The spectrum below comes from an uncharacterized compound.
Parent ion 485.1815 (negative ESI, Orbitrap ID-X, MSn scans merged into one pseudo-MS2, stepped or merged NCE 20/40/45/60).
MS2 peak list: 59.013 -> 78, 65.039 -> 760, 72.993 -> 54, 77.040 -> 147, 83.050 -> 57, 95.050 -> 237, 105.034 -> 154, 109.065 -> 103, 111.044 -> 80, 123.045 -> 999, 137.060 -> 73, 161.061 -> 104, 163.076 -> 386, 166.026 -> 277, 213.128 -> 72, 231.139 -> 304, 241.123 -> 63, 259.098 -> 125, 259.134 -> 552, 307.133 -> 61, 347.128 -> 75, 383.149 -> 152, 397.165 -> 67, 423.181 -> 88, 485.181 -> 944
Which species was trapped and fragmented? [M-H]-. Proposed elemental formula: C26H30O9. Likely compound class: Steroids and steroid derivatives. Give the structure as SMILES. CC1(C)OC2CC(=O)OCC23C1C(=O)C(O)C1(C)C3CCC2(C)C(c3ccoc3)OC(=O)C3OC321. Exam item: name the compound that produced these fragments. Rutaevin. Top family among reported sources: Rutaceae.
